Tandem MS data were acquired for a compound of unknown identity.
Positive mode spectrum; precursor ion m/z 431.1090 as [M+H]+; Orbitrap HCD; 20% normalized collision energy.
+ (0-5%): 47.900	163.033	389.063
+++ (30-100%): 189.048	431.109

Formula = C21H22N2O4S2
Smiles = C1(OC(=O)Cc2ccc(S(=O)(=O)C(C)C)cc2)CN(c2nc3ccccc3s2)C1
